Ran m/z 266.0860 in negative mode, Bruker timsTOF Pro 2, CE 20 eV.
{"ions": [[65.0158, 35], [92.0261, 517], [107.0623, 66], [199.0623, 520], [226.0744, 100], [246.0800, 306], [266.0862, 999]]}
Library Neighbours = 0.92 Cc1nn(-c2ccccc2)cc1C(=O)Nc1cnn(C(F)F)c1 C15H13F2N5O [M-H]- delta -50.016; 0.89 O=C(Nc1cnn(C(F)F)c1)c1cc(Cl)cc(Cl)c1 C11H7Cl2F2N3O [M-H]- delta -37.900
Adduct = [M-H]-
Candidate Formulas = C11H11F2N5O (+0.4 ppm), C10H18FNO4S (-2.9 ppm), C8H18ClN5OS (+4.6 ppm), C9H16F2N3O2P (-5.8 ppm), C12H20Cl2FN (-9.0 ppm); 17 CHNOPSFCl formulas within 10 ppm
Formula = C11H11F2N5O
Fragments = 246.0800 C11H9FN5O-; 226.0744 C11H8N5O-; 199.0623 C10H7N4O-
Rdbe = 8
Smiles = O=C(Nc1cnn(C(F)F)c1)c1cc(C2CC2)[nH]n1
Name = 5-cyclopropyl-N-[1-(difluoromethyl)-1H-pyrazol-4-yl]-1H-pyrazole-3-carboxamide
